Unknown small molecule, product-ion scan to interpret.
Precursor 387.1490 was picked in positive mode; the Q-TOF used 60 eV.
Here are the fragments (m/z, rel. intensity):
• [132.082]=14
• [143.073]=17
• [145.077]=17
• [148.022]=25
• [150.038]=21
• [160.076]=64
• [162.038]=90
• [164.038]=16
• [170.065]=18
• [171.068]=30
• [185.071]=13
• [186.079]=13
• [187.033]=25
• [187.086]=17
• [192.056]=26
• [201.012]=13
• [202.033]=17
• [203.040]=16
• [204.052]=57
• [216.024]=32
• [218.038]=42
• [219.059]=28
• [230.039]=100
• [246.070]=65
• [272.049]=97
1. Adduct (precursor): [M+H]+
2. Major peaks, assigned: 272.049 C13H10N3O2S+, 246.070 C12H12N3OS+, 230.039 C11H8N3OS+, 218.038 C10H8N3OS+, 216.024 C10H6N3OS+, 203.040 C9H7N4S+, 201.012 C10H5N2OS+, 187.033 C10H7N2S+
3. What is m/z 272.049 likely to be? C13H10N3O2S+
4. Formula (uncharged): C19H22N4O3S
5. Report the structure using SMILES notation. CCC1(CNC(=O)Nc2nc(-c3ccc4c(c3)CCC(=O)N4)cs2)COC1
